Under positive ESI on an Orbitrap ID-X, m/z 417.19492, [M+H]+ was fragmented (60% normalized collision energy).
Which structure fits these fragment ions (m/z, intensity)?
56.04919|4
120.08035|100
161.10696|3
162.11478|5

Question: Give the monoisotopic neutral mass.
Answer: 416.1882
Question: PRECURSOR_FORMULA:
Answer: C21H29N4O3S+
Question: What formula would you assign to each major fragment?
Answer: 162.11478 C10H14N2+, 120.08035 C8H10N+, 56.04919 C3H6N+
Question: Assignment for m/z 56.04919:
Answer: C3H6N+
Question: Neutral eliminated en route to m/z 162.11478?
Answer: C11H15N2O3S
Question: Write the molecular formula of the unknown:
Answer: C21H28N4O3S
Question: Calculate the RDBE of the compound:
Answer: 10
Question: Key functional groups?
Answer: lactam, aniline nitrogen, sulfonamide, benzene ring, piperazine
Question: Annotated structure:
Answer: CC(C)CN1CCn2cc(S(=O)(=O)N3CCN(c4ccccc4)CC3)cc2C1=O
Question: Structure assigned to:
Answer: 2-(2-METHYLPROPYL)-7-[(4-PHENYLPIPERAZIN-1-YL)SULFONYL]-1H,2H,3H,4H-PYRROLO[1,2-A]PYRAZIN-1-ONE
